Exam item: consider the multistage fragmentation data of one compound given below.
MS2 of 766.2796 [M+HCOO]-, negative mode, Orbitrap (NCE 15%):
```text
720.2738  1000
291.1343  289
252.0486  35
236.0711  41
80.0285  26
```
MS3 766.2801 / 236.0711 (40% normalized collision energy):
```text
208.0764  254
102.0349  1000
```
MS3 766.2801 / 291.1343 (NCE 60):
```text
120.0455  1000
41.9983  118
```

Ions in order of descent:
C42H44N3O9S-, minus C27H25NO5S gives C15H19N2O4-
formula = C41H43N3O7S
name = Tubacin
smiles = O=C(CCCCCCC(=O)Nc1ccc(C2OC(CSc3nc(-c4ccccc4)c(-c4ccccc4)o3)CC(c3ccc(CO)cc3)O2)cc1)NO
